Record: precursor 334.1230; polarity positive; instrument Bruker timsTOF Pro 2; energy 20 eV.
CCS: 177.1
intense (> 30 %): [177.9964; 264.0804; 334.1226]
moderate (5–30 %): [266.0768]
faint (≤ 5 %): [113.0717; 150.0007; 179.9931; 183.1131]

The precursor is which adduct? [M+H]+. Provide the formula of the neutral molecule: C16H19N3O3S. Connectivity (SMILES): CC(C)C(=O)N1CCN(C(=O)c2cnc(-c3ccco3)s2)CC1.
